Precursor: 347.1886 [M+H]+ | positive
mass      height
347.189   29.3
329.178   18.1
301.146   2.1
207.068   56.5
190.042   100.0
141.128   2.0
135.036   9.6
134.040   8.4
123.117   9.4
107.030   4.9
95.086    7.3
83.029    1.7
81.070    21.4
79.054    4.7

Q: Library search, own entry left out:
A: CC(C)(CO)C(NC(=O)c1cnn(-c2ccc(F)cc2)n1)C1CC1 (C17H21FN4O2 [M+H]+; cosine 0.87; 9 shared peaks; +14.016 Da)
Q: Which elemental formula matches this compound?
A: C18H23FN4O2
Q: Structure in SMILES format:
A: O=C(NC(CCO)C1CCCCC1)c1cnn(-c2ccc(F)cc2)n1
Q: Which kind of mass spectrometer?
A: Bruker timsTOF Pro 2
Q: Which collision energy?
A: stepped 20/40/60 eV
Q: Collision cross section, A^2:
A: 186.6
